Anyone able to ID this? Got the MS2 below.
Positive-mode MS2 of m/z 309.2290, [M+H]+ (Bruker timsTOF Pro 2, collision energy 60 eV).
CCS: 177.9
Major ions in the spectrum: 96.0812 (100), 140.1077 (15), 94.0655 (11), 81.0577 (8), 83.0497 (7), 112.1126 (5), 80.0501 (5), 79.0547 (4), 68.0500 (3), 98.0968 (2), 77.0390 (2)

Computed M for [M+H]+: 309.2290 - 1.0073 = 308.2217
Mass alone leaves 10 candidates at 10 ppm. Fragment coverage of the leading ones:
C9H28N10S -0.6 ppm, 77%
C16H28N4O2 +1.6 ppm, 100%
C13H29FN4O3 -2.1 ppm, 13%
C9H25FN10O +6.6 ppm, 89%
C14H27F3N4 +9.5 ppm, 77%
Assigned: C16H28N4O2; ppm error +1.6; rings + double bonds 5.
Breaking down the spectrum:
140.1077 C8H14NO+, loss of C8H15N3O
96.0812 C6H10N+, loss of C10H19N3O2
94.0655 C6H8N+, loss of C10H21N3O2
83.0497 C5H7O+, loss of C11H22N4O
81.0577 C5H7N+, loss of C11H22N3O2
Pretty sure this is o1nc(C(C)(C)C)nc1C(C)NC(=O)CC1CCN(C)CC1 - formula checks out as C16H28N4O2.
This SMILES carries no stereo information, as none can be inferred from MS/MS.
